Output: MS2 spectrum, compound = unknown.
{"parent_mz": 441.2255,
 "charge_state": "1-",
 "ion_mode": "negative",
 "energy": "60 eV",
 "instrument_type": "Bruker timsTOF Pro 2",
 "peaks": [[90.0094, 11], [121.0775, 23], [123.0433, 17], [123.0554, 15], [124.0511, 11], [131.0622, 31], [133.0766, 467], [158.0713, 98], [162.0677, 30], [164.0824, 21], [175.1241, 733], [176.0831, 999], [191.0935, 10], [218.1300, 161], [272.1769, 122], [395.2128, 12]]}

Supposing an [M+HCOO]- ion, M works out to 441.2255 - 44.9982 = 396.2273 Da.
formula_candidates=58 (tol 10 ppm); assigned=C21H28N6O2; error=-0.2 ppm; rdbe=11
Top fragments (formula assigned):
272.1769 C16H22N3O-, loss of C6H7N3O3
218.1300 C12H16N3O-, loss of C10H13N3O3
176.0831 C9H10N3O-, loss of C13H19N3O3
175.1241 C11H15N2-, loss of C11H14N4O4
133.0766 C8H9N2-, loss of C14H20N4O4
Explained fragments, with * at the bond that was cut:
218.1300 *NC(=O)c1ccnc(N2CCCC(C)C2)c1
176.0831 *CC1CCn2ncc(C(N)=O)c2C1
175.1241 *c1ccnc(N2CCCC(C)C2)c1
133.0766 *CC1CCn2ncc(*)c2C1
The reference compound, CC1CCCN(c2cc(C(=O)NCC3CCn4ncc(C(N)=O)c4C3)ccn2)C1, has the formula C21H28N6O2.
